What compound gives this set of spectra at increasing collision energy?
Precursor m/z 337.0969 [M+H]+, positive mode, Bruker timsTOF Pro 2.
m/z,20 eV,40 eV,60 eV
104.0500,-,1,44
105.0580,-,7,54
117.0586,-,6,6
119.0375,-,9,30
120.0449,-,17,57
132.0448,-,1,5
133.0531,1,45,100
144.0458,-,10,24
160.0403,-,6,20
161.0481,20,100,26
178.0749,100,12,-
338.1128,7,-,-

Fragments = 178.0749 C9H10N2O2+, 160.0403 C9H6NO2+, 144.0458 C9H6NO+, 120.0449 C7H6NO+, 105.0580 C7H7N+, 104.0500 C7H6N+
Formula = C14H16N4O4S
Smiles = Cc1n[nH]c(C)c1S(=O)(=O)N1CC(C(N)=O)Oc2ccccc21
